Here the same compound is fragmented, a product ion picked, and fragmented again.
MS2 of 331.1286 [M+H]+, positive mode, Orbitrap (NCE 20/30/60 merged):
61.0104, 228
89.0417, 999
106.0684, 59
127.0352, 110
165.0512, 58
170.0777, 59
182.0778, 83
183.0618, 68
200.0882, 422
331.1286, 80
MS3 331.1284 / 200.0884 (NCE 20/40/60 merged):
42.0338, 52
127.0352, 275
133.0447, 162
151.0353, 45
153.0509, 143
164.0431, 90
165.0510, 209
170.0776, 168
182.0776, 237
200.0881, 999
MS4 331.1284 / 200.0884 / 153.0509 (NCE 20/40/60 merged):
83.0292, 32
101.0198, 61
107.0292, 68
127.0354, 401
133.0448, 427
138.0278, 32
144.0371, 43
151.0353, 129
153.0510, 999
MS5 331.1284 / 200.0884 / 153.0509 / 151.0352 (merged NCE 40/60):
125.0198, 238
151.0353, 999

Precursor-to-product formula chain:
C15H21F2N2O2S+, minus C5H9NOS gives C10H12F2NO+, minus CH5NO gives C9H7F2+, minus H2 gives C9H5F2+
Question: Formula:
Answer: C15H20F2N2O2S
Question: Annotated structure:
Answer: S(C)CC(C)NC(=O)NC1CCOC1c1ccc(F)c(F)c1
Question: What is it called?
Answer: rac-1-[(2R,3S)-2-(3,4-difluorophenyl)oxolan-3-yl]-3-[1-(methylsulfanyl)propan-2-yl]urea
